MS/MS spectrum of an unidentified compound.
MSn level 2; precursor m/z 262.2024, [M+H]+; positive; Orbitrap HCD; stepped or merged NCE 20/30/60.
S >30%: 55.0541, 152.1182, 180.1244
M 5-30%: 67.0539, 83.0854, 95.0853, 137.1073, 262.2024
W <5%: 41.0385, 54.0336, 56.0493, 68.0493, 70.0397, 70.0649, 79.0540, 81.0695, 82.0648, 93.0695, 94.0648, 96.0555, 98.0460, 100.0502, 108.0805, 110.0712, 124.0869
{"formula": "C14H23N5", "smiles": "C1CCC(n2nnnc2N2CCC(C3CC3)C2)CC1"}
